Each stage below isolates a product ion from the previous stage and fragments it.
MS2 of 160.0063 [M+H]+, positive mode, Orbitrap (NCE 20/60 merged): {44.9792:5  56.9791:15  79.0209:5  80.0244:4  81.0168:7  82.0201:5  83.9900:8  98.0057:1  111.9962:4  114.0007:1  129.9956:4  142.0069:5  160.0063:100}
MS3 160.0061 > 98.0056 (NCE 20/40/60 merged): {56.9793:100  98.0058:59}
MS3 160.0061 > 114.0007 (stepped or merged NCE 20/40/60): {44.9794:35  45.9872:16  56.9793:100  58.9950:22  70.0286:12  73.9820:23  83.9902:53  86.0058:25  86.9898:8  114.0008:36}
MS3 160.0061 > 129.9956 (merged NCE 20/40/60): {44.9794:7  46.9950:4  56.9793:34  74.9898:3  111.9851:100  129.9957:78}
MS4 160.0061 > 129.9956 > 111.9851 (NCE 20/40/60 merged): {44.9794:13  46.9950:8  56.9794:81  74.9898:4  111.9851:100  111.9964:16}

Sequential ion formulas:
C5H6NO3S+ -(CH2O3)-> C4H4NS+
C5H6NO3S+ -(CH2O2)-> C4H4NOS+
C5H6NO3S+ -(CH2O)-> C4H4NO2S+ -(H2O)-> C4H2NOS+
{"formula": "C5H5NO3S", "smiles": "OCc1nc(C(=O)O)cs1"}
